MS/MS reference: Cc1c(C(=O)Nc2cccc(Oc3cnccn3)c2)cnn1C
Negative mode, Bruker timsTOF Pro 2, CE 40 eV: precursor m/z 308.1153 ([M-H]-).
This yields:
strong, 30-100%: [95.026 [C4H3N2O-]; 95.062 [C5H7N2-]]
medium, 5-30%: [134.024 [C7H4NO2-]; 184.052 [C10H6N3O-]; 186.067 [C10H8N3O-]; 212.048 [C11H6N3O2-]]
weak, 0-5%: [172.028; 308.117 [C16H14N5O2-]]
Collision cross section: 180.8
